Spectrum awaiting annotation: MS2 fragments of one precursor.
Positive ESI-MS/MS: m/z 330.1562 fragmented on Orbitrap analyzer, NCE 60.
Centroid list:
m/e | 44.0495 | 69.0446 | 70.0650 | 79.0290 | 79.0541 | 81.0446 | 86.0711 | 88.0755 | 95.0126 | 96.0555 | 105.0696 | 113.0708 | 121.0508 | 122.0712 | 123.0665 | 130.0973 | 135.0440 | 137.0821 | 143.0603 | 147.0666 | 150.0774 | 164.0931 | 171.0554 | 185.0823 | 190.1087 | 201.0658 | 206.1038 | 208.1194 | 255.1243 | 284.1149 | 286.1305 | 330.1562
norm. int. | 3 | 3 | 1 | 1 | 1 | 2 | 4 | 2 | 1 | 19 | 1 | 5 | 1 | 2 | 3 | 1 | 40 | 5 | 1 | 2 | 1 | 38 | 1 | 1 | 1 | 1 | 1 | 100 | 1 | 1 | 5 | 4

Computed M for [M+H]+: 330.1562 - 1.0073 = 329.1489
A 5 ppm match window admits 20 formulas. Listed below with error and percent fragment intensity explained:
C16H19N5O3 +0.4 ppm, 100%
C16H27NO2S2 +1.8 ppm, 63%
C11H20ClN9O +3.0 ppm, 99%
C13H20FN5O4 -3.1 ppm, 98%
C10H20N9O2P +3.5 ppm, 99%
The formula C16H19N5O3 best accounts for the observed fragments, at +0.4 ppm and RDBE 10.
Fragment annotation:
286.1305 C14H16N5O2+, loss of C2H4O
208.1194 C9H14N5O+, loss of C7H6O2
164.0931 C7H10N5+, loss of C9H10O3
135.0440 C8H7O2+, loss of C8H13N5O; methylenedioxybenzyl or methoxybenzoyl
Bond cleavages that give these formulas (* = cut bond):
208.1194 *Cc1c(N)nc(N2CCOCC2)nc1N
135.0440 *Cc1ccc2c(c1)OCO2
The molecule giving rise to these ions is c1(N)nc(N2CCOCC2)nc(N)c1Cc1ccc2c(c1)OCO2 (C16H19N5O3).
